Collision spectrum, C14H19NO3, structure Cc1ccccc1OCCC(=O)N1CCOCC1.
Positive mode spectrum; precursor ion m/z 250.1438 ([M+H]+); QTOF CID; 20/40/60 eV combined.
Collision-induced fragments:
70.0303 : 7
88.0770 : 28
91.0554 : 13
114.0561 : 31
114.0927 : 7
121.0656 : 9
142.0873 : 100
163.0764 : 16
250.1446 : 27
Ion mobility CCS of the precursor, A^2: 159.5
